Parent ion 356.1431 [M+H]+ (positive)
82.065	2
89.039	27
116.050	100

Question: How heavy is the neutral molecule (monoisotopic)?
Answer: 355.1354
Question: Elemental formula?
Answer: C19H21N3O2S
Question: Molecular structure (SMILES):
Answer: N#Cc1cccc(CN2CCC(NS(=O)(=O)c3ccccc3)CC2)c1
Question: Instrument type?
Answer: Bruker timsTOF Pro 2
Question: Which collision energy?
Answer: 60 eV
Question: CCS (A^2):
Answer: 183.4
